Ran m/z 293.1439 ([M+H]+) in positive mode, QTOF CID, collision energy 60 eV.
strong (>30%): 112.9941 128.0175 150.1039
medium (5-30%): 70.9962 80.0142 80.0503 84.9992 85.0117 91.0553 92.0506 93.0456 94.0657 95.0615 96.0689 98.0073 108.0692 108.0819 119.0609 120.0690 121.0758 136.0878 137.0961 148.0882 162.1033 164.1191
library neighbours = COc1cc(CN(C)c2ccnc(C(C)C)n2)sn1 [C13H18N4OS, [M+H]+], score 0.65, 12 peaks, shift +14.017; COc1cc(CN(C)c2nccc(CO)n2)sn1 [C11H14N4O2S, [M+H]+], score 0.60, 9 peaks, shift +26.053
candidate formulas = C11H18F6N2 (-2.7 ppm), C14H20N4OS (+2.9 ppm), C13H22ClFN2O2 (+4.2 ppm), C8H20ClF3N6 (-8.2 ppm), C11H24N4OS2 (-8.7 ppm); 24 CHNOPSFCl formulas within 10 ppm
formula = C14H20N4OS
precursor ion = C14H21N4OS+
fragments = 164.1191 C9H14N3+; 162.1033 C9H12N3+; 150.1039 C8H12N3+; 148.0882 C8H10N3+; 128.0175 C5H6NOS+; 121.0758 C7H9N2+; 98.0073 C4H4NS+; 84.9992 C3H3NS+
groups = methoxy; pyrimidine
smiles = COc1cc(CN(C)c2nc(C)cc(C(C)C)n2)sn1
